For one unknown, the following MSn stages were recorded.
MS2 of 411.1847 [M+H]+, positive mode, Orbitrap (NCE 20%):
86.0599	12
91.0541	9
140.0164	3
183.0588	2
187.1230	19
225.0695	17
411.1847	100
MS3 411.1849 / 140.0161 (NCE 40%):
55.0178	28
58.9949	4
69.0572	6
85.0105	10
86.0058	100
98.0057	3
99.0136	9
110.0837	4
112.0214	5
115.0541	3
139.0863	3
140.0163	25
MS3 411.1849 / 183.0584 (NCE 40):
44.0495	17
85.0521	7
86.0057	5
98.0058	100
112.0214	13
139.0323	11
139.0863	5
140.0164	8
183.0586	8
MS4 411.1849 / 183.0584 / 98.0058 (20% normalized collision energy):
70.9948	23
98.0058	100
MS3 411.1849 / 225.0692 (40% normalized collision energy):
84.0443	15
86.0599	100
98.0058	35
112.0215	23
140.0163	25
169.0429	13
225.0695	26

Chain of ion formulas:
C22H27N4O2S+, minus C16H21N3O gives C6H6NOS+
C22H27N4O2S+, minus C14H16N2O gives C8H11N2OS+, minus C4H7NO gives C4H4NS+
C22H27N4O2S+, minus C12H14N2 gives C10H13N2O2S+
{"formula": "C22H26N4O2S", "smiles": "Cc1nn(Cc2ccccc2)c(C)c1C1COCCN1C(=O)CCc1cncs1"}
